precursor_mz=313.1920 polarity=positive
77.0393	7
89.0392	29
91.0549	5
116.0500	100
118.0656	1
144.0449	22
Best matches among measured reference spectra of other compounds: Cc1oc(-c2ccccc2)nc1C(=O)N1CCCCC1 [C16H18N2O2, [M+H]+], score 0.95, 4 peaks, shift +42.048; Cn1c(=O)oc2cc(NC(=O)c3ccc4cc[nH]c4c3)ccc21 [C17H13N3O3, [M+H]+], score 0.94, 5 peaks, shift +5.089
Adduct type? [M+H]+
State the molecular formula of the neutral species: C19H24N2O2
What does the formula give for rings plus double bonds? 9
Structural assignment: c1cccn2cc(C(=O)N(C)C3CC(OCC)C34CCC4)cc12
Instrument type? Bruker timsTOF Pro 2
Energy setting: 60 eV
Collision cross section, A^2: 177.3
